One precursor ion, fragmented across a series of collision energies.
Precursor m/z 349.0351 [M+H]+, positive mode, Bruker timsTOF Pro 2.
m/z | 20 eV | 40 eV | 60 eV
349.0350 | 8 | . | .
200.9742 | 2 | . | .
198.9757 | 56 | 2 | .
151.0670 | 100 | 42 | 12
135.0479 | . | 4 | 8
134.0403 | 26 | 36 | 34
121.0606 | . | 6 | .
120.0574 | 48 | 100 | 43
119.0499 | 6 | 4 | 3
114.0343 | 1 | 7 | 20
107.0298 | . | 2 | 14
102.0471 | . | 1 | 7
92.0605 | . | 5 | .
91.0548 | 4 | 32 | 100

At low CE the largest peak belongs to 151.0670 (C8H8FN2+); by high CE, 91.0548 (C7H7+) is largest.
FRAGMENTS	198.9757 C8H8BrO+; 151.0670 C8H8FN2+; 134.0403 C8H5FN+; 120.0574 C8H8O+; 114.0343 C8H4N+; 107.0298 C7H4F+; 91.0548 C7H7+
FORMULA	C16H14BrFN2O
SMILES	N#Cc1cc(CNC(CO)c2cccc(Br)c2)ccc1F
NAME	5-({[1-(3-bromophenyl)-2-hydroxyethyl]amino}methyl)-2-fluorobenzonitrile
